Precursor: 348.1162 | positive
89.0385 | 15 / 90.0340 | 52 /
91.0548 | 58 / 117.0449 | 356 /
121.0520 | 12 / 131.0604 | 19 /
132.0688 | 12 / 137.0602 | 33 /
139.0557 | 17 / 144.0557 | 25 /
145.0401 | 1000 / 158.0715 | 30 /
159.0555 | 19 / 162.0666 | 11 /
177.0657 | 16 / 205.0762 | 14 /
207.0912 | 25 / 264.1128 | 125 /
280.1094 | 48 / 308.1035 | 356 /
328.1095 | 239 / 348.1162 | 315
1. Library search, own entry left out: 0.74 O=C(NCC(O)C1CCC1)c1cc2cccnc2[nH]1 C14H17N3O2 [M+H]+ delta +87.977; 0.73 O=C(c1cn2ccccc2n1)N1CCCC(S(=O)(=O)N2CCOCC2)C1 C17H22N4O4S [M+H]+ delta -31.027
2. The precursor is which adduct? [M+H]+
3. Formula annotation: C17H15F2N3O3
4. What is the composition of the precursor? C17H16F2N3O3+
5. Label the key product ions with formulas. 328.1095 C17H15FN3O3+, 308.1035 C17H14N3O3+, 264.1128 C16H14N3O+, 145.0401 C8H5N2O+, 137.0602 C8H9O2+, 117.0449 C7H5N2+
6. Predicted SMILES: COc1cc(CNC(=O)c2ccc3[nH]cnc3c2)ccc1OC(F)F
7. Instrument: Bruker timsTOF Pro 2
8. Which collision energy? 20/40/60 eV combined
9. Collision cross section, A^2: 181.4
